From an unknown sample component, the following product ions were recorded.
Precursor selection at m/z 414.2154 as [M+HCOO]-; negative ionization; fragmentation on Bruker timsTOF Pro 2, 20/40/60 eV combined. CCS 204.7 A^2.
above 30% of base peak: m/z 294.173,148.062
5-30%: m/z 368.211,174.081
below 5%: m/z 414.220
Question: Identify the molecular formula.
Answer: C20H27N5O2
Question: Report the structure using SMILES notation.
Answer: CCC(Cc1ccc(C)cc1)N(C)c1ncnc2c1ncn2C(CO)CO
